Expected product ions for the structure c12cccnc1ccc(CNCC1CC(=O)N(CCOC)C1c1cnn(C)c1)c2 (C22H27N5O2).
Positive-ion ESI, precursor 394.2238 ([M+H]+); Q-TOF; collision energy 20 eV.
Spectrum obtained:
95.0609: 15 "C5H7N2+", 171.0927: 100 "C11H11N2+", 192.1137: 3 "C10H14N3O+", 224.1401: 14 "C11H18N3O2+", 319.1568: 32 "C19H19N4O+"
394.2251: 38 "C22H28N5O2+"
Ion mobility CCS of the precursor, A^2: 197.6
